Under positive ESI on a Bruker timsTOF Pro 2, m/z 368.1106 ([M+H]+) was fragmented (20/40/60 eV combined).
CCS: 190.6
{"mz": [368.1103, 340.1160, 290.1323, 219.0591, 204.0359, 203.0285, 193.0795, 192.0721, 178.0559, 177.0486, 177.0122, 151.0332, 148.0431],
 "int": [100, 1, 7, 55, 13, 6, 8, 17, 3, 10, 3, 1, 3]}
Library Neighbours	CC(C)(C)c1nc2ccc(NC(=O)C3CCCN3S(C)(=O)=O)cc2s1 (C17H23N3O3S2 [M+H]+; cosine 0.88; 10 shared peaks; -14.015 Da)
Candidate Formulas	C16H21N3O3S2 (+2.4 ppm), C11H13F4N7O3 (+4.7 ppm), C13H23ClFN5S2 (-9.3 ppm); 112 CHNOPSFCl formulas within 10 ppm
Formula	C16H21N3O3S2
Rdbe	8
Smiles	CC(C)c1nc2ccc(NC(=O)C3CCCN3S(C)(=O)=O)cc2s1
